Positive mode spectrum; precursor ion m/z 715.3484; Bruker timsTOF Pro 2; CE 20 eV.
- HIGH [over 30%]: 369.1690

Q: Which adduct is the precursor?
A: [2M+Na]+
Q: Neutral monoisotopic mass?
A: 346.1794
Q: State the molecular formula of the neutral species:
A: C21H22N4O
Q: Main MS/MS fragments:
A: 369.1690 C21H22N4NaO+
